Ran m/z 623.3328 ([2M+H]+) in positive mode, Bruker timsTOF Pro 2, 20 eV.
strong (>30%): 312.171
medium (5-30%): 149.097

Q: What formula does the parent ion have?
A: C36H43N6O4+
Q: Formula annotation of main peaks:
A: 312.171 C18H22N3O2+, 149.097 C10H13O+
Q: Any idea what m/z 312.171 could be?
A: C18H22N3O2+
Q: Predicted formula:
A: C18H21N3O2
Q: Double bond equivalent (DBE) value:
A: 10
Q: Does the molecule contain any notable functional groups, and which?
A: amide; methoxy; nitrile; benzene ring
Q: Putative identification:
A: 4-cyano-N-ethyl-N-[1-(4-methoxyphenyl)propan-2-yl]-1H-pyrrole-2-carboxamide
Q: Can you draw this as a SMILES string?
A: CCN(C(=O)c1cc(C#N)c[nH]1)C(C)Cc1ccc(OC)cc1
